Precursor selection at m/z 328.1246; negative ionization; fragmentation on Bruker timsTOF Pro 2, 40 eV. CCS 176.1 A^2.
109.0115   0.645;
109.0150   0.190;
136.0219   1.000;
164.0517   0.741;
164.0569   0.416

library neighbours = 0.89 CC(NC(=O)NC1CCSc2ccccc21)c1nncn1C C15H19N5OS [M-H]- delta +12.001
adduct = [M-H]-
neutral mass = 329.1310
formula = C16H19N5OS
precursor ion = C16H18N5OS-
smiles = c12nnc(CNC(=O)NC3CCSc4ccccc43)n1CCC2
name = 1-(3,4-dihydro-2H-1-benzothiopyran-4-yl)-3-({5H,6H,7H-pyrrolo[2,1-c][1,2,4]triazol-3-yl}methyl)urea
